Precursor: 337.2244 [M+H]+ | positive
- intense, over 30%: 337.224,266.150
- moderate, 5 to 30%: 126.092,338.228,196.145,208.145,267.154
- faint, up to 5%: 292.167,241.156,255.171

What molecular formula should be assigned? C17H28N4O3
Deduce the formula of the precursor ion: C17H29N4O3+
Determine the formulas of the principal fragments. 266.150 C13H20N3O3+; 196.145 C10H18N3O+; 126.092 C7H12NO+
Which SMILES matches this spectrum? CCN1CCOC(CNC(=O)COCC2CC2)C1c1cncn1C
Instrument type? Bruker timsTOF Pro 2
CE: 20 eV
CCS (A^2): 184.5
